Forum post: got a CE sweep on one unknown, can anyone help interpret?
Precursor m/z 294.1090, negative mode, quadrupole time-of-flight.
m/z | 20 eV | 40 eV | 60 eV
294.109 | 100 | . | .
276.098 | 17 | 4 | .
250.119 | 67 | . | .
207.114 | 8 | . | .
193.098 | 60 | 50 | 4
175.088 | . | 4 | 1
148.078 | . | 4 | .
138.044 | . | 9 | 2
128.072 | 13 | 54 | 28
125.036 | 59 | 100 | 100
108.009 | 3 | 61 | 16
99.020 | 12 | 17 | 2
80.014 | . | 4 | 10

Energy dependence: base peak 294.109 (C13H16N3O5-) at low CE -> 125.036 (C5H5N2O2-) at high CE.
ADDUCT	[M-H]-
FRAGMENTS	276.098 C13H14N3O4-; 250.119 C12H16N3O3-; 128.072 C6H10NO2-; 125.036 C5H5N2O2-; 108.009 C5H2NO2-; 80.014 C4H2NO-
FORMULA	C13H17N3O5
SMILES	C(C(=O)N1CCCCC1C(=O)O)n1ccc(=O)n(C)c1=O
